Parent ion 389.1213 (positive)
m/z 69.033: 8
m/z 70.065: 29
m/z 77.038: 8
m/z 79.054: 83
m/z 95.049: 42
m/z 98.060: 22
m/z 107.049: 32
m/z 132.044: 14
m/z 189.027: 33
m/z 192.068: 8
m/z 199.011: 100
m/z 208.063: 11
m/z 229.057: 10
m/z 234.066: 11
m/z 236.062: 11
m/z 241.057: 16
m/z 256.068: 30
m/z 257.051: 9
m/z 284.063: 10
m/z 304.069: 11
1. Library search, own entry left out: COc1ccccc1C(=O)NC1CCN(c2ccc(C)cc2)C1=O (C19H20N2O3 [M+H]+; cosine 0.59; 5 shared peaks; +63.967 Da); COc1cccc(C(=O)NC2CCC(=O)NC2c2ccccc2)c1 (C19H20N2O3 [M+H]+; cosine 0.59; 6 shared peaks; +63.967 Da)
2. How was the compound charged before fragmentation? [M+H]+
3. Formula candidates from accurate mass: C9H21F4N4O6P (+1.4 ppm), C19H15F3N4O2 (-1.8 ppm), C14H21FN6O2S2 (-2.9 ppm), C22H17FN4S (-4.6 ppm), C16H25ClN4OS2 (-4.7 ppm); 83 CHNOPSFCl formulas within 5 ppm
4. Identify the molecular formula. C19H15F3N4O2
5. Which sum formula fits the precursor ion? C19H16F3N4O2+
6. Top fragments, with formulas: 256.068 C14H8F2N3+; 199.011 C8H2F3N2O+; 189.027 C7H4F3N2O+; 79.054 C6H7+; 70.065 C4H8N+
7. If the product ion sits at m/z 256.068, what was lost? C5H8FNO2
8. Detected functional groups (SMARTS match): amide; lactam; nitrile; benzene ring; pyridine; trifluoromethyl
9. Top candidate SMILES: N#Cc1cc(C(=O)Nc2cccc(CN3CCCC3=O)c2)cnc1C(F)(F)F
10. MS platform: Orbitrap ID-X
11. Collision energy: NCE 60%
